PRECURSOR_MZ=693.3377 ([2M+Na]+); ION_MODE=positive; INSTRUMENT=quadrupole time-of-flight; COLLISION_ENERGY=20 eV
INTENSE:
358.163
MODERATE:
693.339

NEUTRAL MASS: 335.1733
FORMULA: C18H25NO5
